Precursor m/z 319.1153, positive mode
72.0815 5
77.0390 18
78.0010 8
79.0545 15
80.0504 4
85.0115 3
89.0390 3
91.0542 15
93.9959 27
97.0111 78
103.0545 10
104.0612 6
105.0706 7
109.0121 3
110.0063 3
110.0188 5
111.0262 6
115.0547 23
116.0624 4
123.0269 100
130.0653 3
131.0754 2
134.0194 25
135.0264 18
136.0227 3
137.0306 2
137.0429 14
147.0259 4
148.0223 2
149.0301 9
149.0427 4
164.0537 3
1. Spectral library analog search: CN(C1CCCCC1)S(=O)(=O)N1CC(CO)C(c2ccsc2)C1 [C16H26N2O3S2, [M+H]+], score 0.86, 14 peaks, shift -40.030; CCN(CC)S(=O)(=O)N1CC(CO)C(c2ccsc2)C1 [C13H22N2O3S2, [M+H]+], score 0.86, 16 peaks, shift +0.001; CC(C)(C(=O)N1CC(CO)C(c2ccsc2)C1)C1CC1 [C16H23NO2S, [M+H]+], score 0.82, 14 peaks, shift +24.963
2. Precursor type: [M+H]+
3. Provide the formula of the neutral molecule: C13H22N2O3S2
4. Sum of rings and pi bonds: 4
5. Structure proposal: CC(C)N(C)S(=O)(=O)N1CC(CO)C(c2ccsc2)C1
6. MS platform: Bruker timsTOF Pro 2
7. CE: 60 eV
8. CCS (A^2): 168.4
